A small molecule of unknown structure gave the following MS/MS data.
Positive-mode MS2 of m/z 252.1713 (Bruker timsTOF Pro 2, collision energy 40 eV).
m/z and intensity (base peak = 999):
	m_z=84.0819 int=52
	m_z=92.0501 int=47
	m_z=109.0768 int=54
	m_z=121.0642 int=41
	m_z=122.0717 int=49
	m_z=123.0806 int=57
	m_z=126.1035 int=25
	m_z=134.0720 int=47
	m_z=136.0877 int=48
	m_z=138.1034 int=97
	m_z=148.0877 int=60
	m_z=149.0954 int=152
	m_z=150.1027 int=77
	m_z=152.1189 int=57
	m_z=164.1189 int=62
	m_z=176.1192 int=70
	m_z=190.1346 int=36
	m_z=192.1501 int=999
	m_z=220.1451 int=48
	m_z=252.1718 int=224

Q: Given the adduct [M+H]+, what is the neutral mass? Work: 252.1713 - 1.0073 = 251.1640 Da.
My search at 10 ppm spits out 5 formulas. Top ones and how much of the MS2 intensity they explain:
C10H22FN3O3 -2.0 ppm, 55%
C13H21N3O2 +2.6 ppm, 100%
C11H26NO3P -4.0 ppm, 82%
C12H26ClNO2 -4.7 ppm, 68%
Consensus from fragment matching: C13H21N3O2 (+2.6 ppm error, RDBE 5).
Annotated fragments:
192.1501 C11H18N3+, loss of C2H4O2
176.1192 C10H14N3+, loss of C3H8O2
164.1189 C9H14N3+, loss of C4H8O2
150.1027 C8H12N3+, loss of C5H10O2
138.1034 C7H12N3+, loss of C6H10O2
Give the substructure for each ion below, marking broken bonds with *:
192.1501 *C1CCc2nnc(CC(C)C)n2CC1
All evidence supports C13H21N3O2 with the connectivity COC(=O)C1CCc2nnc(CC(C)C)n2CC1.
